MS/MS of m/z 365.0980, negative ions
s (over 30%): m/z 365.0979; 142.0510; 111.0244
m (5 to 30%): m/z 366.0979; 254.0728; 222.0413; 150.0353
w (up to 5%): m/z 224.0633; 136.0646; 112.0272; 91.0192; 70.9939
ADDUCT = [M-H]-
FORMULA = C17H19FN2O4S
SMILES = Cc1nc(COc2ccc(F)cc2)sc1C(=O)NC1(CO)CCOC1
INSTRUMENT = Bruker timsTOF Pro 2
COLLISION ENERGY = 20/40/60 eV combined
CCS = 194.9
